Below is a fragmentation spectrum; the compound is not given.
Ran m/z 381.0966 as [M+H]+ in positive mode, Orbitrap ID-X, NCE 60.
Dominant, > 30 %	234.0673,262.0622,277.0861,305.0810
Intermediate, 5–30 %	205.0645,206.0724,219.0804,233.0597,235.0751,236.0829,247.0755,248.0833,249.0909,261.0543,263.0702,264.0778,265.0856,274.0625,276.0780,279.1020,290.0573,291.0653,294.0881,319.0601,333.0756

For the [M+H]+ case the neutral comes to 381.0966 - 1.0073 = 380.0893 Da.
Exam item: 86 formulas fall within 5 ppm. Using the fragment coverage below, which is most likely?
C13H17F5O7 -0.3 ppm, 100%
C21H16O7 -0.7 ppm, 100%
C13H20N2O9S +1.0 ppm, 100%
C15H17N4O6P +2.0 ppm, 100%
C14H16N6O5S -2.5 ppm, 100%
Tied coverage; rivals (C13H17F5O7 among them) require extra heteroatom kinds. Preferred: C21H16O7, -0.7 ppm, RDBE 14.
Major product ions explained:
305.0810 C19H13O4+, loss of C2H4O3
277.0861 C18H13O3+, loss of C3H4O4
263.0702 C17H11O3+, loss of C4H6O4
262.0622 C17H10O3+, loss of C4H7O4
249.0909 C17H13O2+, loss of C4H4O5
Biosynthetic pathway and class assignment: Shikimates and Phenylpropanoids; Lignans; Arylnaphthalene and aryltetralin lignans
Result: Diphyllin | C21H16O7 | COc1cc2c(O)c3c(c(-c4ccc5c(c4)OCO5)c2cc1OC)C(=O)OC3
